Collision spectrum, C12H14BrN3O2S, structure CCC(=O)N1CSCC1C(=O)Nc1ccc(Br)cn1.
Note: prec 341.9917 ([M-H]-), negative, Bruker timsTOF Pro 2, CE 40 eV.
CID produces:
intense, >30%: 170.9564 [C5H4BrN2-]. moderate, 5-30%: 239.9785 [C8H7BrN3O-]	78.9172 [Br-].
CCS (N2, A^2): 170.6
